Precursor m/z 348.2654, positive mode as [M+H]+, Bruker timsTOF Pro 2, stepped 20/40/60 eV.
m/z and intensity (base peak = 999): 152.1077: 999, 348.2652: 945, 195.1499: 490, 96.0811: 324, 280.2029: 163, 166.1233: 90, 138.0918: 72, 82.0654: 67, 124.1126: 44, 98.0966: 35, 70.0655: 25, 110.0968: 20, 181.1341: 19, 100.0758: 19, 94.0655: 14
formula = C20H33N3O2
smiles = CC(C1CC1)N(C(=O)CN1CCC(N2CCCCC2=O)CC1)C1CC1
